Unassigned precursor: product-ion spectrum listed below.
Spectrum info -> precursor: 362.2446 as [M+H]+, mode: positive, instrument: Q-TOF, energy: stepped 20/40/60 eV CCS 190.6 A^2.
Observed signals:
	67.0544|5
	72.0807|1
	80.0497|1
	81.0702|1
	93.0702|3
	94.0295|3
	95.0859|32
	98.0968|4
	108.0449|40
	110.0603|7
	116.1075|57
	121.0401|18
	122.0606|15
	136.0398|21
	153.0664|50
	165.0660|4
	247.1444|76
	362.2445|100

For [M+H]+ the neutral molecule weighs 362.2446 - 1.0073 = 361.2373.
10 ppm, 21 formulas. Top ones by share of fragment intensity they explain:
C20H31N3O3 +2.2 ppm, 100%
C14H32N7O2P +5.0 ppm, 87%
C13H28FN9O2 +6.4 ppm, 87%
C16H27N9O +9.6 ppm, 78%
Chosen: C20H31N3O3. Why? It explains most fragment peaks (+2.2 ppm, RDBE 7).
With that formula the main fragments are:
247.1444 C14H19N2O2+, loss of C6H13NO
153.0664 C7H9N2O2+, loss of C13H23NO
136.0398 C7H6NO2+, loss of C13H26N2O
121.0401 C6H5N2O+, loss of C14H27NO2
116.1075 C6H14NO+, loss of C14H18N2O2
108.0449 C6H6NO+, loss of C14H26N2O2
95.0859 C7H11+, loss of C13H21N3O3
Structure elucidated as Cn1c(C(=O)NCC2(N3CCOC(C)(C)C3)CCCCC2)cccc1=O; its formula is C20H31N3O3.
